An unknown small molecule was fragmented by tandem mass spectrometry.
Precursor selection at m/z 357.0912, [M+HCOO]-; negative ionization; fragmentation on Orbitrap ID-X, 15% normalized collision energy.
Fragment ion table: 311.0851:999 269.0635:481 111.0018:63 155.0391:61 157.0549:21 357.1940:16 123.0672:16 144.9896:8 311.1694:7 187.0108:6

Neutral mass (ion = [M+HCOO]-): 357.0912 - 44.9982 = 312.0930 Da.
My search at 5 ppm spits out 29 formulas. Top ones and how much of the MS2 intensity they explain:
C9H20N4O4S2 +1.3 ppm, 100%
C9H18ClFN6OS -1.7 ppm, 100%
C12H17ClN6S +1.9 ppm, 99%
C10H16N8S2 -3.0 ppm, 100%
Rather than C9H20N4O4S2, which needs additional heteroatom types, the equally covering C10H16N8S2 is selected (-3.0 ppm, RDBE 7).
Consistent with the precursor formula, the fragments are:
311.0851 C10H15N8S2-, loss of formic acid from the adduct (CH2O2)
269.0635 C9H13N6S2-, loss of C2H4N2O2
155.0391 C5H7N4S-, loss of C6H10N4O2S
111.0018 C4H3N2S-, loss of C7H14N6O2S
Compound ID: Tiotidine; molecular formula C10H16N8S2; SMILES CN=C(NC#N)NCCSCc1csc(N=C(N)N)n1
